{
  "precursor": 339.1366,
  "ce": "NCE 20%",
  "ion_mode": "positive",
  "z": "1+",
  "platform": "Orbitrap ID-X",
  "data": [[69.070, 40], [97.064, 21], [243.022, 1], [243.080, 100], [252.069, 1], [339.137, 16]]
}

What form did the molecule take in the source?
[M+H]+
Which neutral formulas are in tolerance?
C11H23ClN6O2S (+0.4 ppm), C16H22N2O4S (-2.1 ppm), C15H20FN4O2P (-4.3 ppm); 34 CHNOPSFCl formulas within 5 ppm
Q: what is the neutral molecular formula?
C16H22N2O4S
What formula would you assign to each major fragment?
243.080 C10H15N2O3S+; 97.064 C6H9O+; 69.070 C5H9+
Proposed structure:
COc1ccc(N2CCCS2(=O)=O)cc1NC(=O)C1CCCC1
